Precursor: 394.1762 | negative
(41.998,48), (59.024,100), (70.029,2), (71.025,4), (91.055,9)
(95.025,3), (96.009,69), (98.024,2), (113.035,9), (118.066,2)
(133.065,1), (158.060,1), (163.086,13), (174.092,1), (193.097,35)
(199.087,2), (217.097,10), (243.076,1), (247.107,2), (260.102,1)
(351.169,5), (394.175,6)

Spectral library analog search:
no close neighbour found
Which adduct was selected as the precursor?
[M-H]-
Monoisotopic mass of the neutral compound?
395.1845
Elemental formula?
C22H25N3O4
Formula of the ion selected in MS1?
C22H24N3O4-
Peaks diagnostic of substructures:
41.998 = cyanate
Structure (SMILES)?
O=C(CC1NC(=O)N(CCc2ccccc2)C1=O)NC(CO)Cc1ccccc1
Which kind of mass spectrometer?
Orbitrap ID-X, MSn scans merged into one pseudo-MS2
Energy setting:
stepped or merged NCE 20/30/40/60
